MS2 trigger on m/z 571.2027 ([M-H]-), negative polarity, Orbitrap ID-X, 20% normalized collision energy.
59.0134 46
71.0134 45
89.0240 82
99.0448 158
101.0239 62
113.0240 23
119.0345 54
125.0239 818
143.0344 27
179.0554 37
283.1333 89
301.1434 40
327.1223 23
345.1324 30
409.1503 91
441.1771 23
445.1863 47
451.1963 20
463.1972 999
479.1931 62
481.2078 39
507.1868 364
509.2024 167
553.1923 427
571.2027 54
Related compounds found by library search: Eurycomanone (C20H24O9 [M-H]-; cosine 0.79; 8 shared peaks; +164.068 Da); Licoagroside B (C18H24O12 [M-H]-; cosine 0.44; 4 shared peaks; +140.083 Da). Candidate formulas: C24H38F2O11S (-0.5 ppm), C26H36O14 (-0.9 ppm), C22H40N2O11S2 (+4.6 ppm); 314 CHNOPSFCl formulas within 5 ppm. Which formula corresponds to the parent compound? C26H36O14. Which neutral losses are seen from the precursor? H2O (water) to 553.1923. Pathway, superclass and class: Terpenoids; Triterpenoids. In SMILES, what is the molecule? C=C1C(O)C2(O)OCC34C(CC5C(C)=CC(OC6OC(CO)C(O)C(O)C6O)C(O)C5(C)C23)OC(=O)C(O)C14O. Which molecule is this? Eurycomanol 2-O-. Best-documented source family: Simaroubaceae.
